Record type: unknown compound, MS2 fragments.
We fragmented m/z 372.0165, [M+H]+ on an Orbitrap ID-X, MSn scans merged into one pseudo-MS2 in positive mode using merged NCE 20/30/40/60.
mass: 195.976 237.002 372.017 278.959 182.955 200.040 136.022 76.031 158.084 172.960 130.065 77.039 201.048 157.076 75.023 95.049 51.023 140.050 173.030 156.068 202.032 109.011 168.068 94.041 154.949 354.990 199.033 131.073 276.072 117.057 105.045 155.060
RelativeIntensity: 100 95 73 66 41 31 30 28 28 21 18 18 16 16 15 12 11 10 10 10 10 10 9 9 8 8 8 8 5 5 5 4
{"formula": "C17H14BrN3S", "groups": "aniline nitrogen, benzene ring, pyrazole, aryl bromide", "smiles": "Cc1c(C(=S)Nc2ccccc2)cnn1-c1ccc(Br)cc1"}
